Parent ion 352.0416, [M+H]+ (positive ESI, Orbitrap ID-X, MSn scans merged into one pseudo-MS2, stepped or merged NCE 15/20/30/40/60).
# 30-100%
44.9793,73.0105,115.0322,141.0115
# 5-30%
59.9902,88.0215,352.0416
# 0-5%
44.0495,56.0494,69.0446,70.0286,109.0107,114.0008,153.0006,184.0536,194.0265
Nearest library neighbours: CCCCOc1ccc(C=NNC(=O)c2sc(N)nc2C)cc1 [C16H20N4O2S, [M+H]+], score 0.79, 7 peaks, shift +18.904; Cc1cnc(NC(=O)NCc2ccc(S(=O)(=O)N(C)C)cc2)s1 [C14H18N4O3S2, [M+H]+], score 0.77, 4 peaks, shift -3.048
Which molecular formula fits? C14H13N3O4S2
Annotated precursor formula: C14H14N3O4S2+
Anyone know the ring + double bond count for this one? 10
Can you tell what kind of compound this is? Organoheterocyclic compounds > Benzothiazines
Name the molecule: meloxicam
Compound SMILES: c1(C)cnc(NC(=O)C2=C(O)c3ccccc3S(=O)(=O)N2C)s1
